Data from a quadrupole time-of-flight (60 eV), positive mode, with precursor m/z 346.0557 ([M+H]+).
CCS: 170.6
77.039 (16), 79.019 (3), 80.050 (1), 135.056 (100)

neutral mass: 345.0477
formula: C16H16BrN3O
diagnostic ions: 77.039 = phenyl
smiles: O=C(c1cc2n(n1)CCC2)N1CCc2cccc(Br)c2C1
